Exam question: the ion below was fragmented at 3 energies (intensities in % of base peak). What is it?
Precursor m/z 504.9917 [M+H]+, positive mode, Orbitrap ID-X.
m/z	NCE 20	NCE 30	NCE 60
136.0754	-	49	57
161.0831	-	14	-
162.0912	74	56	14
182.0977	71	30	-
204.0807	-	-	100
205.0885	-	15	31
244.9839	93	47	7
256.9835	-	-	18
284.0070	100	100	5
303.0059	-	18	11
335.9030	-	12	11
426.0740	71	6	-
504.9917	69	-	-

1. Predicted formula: C22H19Br2FN2O
2. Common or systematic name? P7C3-A20
3. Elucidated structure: COc1cccc(NCC(F)Cn2c3ccc(Br)cc3c3cc(Br)ccc32)c1
